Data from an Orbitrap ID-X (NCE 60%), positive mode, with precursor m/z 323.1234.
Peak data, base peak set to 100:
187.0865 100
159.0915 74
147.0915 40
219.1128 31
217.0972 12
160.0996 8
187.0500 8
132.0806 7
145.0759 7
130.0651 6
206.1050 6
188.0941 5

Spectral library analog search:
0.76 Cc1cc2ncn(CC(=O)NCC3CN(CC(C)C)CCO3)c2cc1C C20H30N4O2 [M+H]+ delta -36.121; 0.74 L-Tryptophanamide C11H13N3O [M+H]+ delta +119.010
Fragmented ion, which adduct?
[M+H]+
MolecularFormula:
C15H18N2O6
Determine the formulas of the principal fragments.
219.1128 C12H15N2O2+; 217.0972 C12H13N2O2+; 187.0865 C11H11N2O+; 187.0500 C10H7N2O2+; 160.0996 C10H12N2+; 159.0915 C10H11N2+; 147.0915 C9H11N2+; 132.0806 C9H10N+
Neutral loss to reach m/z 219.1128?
C3H4O4
Molecular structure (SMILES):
c1c(NC(=O)COCC(=O)O)ccc2c1CCCN2C(=O)OC
